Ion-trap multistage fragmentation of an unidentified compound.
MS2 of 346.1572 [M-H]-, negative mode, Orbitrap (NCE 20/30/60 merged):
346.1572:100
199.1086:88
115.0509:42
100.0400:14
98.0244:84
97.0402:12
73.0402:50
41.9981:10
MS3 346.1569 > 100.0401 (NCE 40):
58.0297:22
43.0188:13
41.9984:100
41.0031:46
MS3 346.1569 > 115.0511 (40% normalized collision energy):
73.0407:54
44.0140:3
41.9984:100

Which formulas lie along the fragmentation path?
C18H21FN3O3- -(C14H15FN2O)-> C4H6NO2-
C18H21FN3O3- -(C14H14FNO)-> C4H7N2O2-
{"formula": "C18H22FN3O3", "smiles": "CC(=O)NC(Cc1c[nH]c2cc(F)ccc12)C(=O)N1CCC(CO)C1"}
